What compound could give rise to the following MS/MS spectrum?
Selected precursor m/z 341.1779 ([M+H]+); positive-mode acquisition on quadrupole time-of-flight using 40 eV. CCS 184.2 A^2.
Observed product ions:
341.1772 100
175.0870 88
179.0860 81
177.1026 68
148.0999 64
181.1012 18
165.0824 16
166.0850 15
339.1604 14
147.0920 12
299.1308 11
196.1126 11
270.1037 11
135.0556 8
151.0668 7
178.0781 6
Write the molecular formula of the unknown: C19H21FN4O. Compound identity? 6-fluoro-1-methyl-4-[6-(pyrrolidin-1-yl)pyridine-3-carbonyl]-1,2,3,4-tetrahydroquinoxaline. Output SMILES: CN1CCN(C(=O)c2ccc(N3CCCC3)nc2)c2cc(F)ccc21.
